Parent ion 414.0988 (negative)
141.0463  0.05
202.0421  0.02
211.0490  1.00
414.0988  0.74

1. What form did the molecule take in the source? [M-H]-
2. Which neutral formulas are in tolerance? C20H13F4N5O (+1.1 ppm), C16H21N3O8S (+2.7 ppm), C18H15F2N7OS (+8.2 ppm); 199 CHNOPSFCl formulas within 10 ppm
3. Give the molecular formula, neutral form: C20H13F4N5O
4. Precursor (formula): C20H12F4N5O-
5. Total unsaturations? 15
6. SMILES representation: O=C(Nc1ccc(-n2cccn2)c(F)c1)c1cnn(-c2ccccc2)c1C(F)(F)F
7. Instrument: Bruker timsTOF Pro 2
8. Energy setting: 20 eV
9. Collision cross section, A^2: 197.0
